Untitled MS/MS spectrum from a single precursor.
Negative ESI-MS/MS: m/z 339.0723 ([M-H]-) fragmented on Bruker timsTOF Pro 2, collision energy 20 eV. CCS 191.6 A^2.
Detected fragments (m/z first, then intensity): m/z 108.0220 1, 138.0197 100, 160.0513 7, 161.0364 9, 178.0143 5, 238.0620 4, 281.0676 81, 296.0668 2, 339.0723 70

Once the [M-H]- adduct is accounted for, M = 339.0723 + 1.0073 = 340.0796 Da.
A 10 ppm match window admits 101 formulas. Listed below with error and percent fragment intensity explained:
C11H12F4N4O4 +0.3 ppm, 100%
C10H13N8O4P -0.5 ppm, 100%
C11H13ClN8O3 -1.0 ppm, 100%
C16H12N4O5 -3.5 ppm, 100%
Tie-break: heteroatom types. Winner C16H12N4O5 (-3.5 ppm, RDBE 13); runner-up C11H12F4N4O4 needs more element kinds.
Annotated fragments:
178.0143 C8H4NO4-, loss of C8H7N3O
161.0364 C8H5N2O2-, loss of C8H6N2O3
160.0513 C8H6N3O-, loss of C8H5NO4
138.0197 C6H4NO3-, loss of C10H7N3O2
With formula C16H12N4O5, the structure that explains the spectrum is c1cc(OCC(=O)Nc2cccc(-c3nnco3)c2)cc([N+](=O)[O-])c1.
